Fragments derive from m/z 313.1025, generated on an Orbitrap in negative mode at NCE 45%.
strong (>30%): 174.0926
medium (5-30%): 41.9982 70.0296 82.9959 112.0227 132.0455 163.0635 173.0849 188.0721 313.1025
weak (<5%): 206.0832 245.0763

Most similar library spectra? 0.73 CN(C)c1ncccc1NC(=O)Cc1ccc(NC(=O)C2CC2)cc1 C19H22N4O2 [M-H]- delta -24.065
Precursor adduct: [M-H]-
So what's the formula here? C17H18N2O2S
Give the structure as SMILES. O=C(Cc1ccc(NC(=O)C2CC2)cc1)NCc1cccs1
